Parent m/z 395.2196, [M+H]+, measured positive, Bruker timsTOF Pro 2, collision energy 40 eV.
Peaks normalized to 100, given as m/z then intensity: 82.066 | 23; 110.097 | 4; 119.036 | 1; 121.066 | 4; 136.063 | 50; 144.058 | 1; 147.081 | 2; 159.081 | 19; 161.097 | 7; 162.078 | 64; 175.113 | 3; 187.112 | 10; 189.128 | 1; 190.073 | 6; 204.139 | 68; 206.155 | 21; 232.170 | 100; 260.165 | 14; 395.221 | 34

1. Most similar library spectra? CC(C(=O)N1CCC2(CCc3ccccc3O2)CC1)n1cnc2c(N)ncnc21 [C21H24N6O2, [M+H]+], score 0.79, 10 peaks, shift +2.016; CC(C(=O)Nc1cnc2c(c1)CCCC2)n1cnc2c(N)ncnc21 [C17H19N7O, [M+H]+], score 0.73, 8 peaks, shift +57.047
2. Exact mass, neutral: 394.2117
3. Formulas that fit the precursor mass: C21H26N6O2 (+1.5 ppm), C20H30F4O3 (-2.0 ppm), C13H30F4N6OS (-3.7 ppm), C14H31N6O5P (+7.5 ppm); 66 CHNOPSFCl formulas within 10 ppm
4. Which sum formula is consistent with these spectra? C21H26N6O2
5. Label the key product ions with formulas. 260.165 C16H22NO2+, 232.170 C15H22NO+, 206.155 C13H20NO+, 204.139 C13H18NO+, 162.078 C7H8N5+, 159.081 C11H11O+, 136.063 C5H6N5+, 82.066 C5H8N+
6. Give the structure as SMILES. C1CN(C(=O)C(C)n2cnc3c(N)ncnc32)CCC1Cc1cccc(OC)c1
